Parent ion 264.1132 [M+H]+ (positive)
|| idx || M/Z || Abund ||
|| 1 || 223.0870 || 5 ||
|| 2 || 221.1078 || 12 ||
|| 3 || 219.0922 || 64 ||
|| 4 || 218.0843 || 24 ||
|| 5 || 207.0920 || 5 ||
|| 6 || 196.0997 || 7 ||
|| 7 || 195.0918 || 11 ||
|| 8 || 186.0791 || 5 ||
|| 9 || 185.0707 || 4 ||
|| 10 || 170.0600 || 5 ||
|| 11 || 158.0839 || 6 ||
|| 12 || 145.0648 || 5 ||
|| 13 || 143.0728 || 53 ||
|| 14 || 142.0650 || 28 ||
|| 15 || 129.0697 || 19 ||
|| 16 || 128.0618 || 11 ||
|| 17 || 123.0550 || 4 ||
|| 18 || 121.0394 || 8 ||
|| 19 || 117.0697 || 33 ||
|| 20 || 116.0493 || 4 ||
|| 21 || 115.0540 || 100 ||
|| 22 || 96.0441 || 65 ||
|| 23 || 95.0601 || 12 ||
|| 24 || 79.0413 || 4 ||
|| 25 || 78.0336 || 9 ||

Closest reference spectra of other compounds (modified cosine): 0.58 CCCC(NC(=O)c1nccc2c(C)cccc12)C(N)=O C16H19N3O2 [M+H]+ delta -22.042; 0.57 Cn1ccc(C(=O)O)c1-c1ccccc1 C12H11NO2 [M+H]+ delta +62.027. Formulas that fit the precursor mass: C16H13N3O (+0.2 ppm), C8H14F5N3O (+0.8 ppm), C8H17N5O3S (+2.7 ppm), C13H14FN3O2 (-4.1 ppm); 6 CHNOPSFCl formulas within 5 ppm. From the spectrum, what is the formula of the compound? C16H13N3O. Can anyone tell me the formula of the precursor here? C16H14N3O+. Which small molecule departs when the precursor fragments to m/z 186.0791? C5H4N. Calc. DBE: 12. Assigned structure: O=c1c2c([nH]n1-c1ccccn1)CCc1ccccc1-2. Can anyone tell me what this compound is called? DMT1 blocker 2. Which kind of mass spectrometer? Orbitrap ID-X. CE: NCE 60%.
